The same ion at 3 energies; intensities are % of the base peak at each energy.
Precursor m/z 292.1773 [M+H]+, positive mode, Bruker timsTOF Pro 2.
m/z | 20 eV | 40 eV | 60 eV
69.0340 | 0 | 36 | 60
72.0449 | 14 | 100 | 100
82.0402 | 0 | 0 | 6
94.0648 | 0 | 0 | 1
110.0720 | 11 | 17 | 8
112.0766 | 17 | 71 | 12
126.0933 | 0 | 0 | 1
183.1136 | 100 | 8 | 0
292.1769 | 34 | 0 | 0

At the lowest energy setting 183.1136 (C9H15N2O2+) is the base peak; at the highest, 72.0449 (C3H6NO+) is.
Q: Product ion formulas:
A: 183.1136 C9H15N2O2+; 112.0766 C6H10NO+; 110.0720 C5H8N3+; 72.0449 C3H6NO+; 69.0340 C4H5O+
Q: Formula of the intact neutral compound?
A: C14H21N5O2
Q: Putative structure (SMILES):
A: N1C(=O)CC(C)CC1C(=O)NCCn1cnnc1C1CC1
